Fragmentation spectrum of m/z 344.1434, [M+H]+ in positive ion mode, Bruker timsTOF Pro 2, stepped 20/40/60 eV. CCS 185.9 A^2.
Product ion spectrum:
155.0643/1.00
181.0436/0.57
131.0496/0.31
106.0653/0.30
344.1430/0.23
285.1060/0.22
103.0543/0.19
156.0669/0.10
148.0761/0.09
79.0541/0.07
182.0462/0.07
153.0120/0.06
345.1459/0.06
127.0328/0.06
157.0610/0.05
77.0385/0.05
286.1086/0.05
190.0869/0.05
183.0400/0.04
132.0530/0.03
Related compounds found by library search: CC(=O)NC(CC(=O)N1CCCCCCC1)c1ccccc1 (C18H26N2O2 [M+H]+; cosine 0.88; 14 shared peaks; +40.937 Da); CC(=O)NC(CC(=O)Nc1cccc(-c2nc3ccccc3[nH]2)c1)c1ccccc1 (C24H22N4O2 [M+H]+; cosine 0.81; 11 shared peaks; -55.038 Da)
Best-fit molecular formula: C18H21N3O2S
Note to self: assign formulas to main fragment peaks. 285.1060 C16H17N2OS+; 181.0436 C8H9N2OS+; 155.0643 C7H11N2S+; 131.0496 C9H7O+; 106.0653 C7H8N+
Which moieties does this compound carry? amide; benzene ring; thiazole
Connectivity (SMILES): CC(=O)NC(CC(=O)Nc1nc2c(s1)CCCC2)c1ccccc1
Compound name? 3-acetamido-3-phenyl-N-(4,5,6,7-tetrahydro-1,3-benzothiazol-2-yl)propanamide
